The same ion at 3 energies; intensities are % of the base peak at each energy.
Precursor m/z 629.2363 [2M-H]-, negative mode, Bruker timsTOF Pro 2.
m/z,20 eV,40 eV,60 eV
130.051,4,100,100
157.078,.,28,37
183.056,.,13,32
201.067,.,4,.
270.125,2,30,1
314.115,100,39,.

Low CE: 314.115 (C16H16N3O4-) most intense. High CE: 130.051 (C5H8NO3-) most intense.
Fragments: 314.115 C16H16N3O4-, 270.125 C15H16N3O2-, 183.056 C11H7N2O-, 157.078 C10H9N2-, 130.051 C5H8NO3-
Formula: C16H17N3O4
Smiles: O=C(O)C1COCCN1C(=O)Cc1ccc(-n2cccn2)cc1
